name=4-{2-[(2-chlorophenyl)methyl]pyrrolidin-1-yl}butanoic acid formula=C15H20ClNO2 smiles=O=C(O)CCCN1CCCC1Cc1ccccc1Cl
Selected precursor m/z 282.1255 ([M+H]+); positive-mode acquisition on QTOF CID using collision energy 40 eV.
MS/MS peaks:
69.0342,2 C4H5O+;70.0658,13 C4H8N+;86.0608,4 C4H8NO+;87.0447,22 C4H7O2+;98.0606,31 C5H8NO+;115.0546,4 C9H7+;125.0156,100 C7H6Cl+;128.0621,3 C10H8+;129.0702,6 C10H9+;143.0861,3 C11H11+;144.0936,6 C11H12+;151.0314,9 C9H8Cl+;179.0632,3 C11H12Cl+;196.0894,6 C11H15ClN+;282.1265,3 C15H21ClNO2+
CCS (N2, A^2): 159.9
